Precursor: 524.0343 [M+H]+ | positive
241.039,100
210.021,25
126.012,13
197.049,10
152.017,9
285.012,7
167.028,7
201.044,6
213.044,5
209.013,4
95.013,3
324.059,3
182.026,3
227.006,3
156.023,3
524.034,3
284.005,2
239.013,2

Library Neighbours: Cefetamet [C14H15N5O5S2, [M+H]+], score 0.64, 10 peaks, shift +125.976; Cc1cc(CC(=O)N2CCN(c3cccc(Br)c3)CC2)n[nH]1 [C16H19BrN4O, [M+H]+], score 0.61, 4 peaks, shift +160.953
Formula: C19H17N5O7S3
Class: Beta lactams
Smiles: CON=C(C(=O)NC1C(=O)N2C(C(=O)O)=C(CSC(=O)c3ccco3)CSC12)c1csc(N)n1
Name: Ceftiofur
Instrument: Orbitrap ID-X
Collision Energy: NCE 20
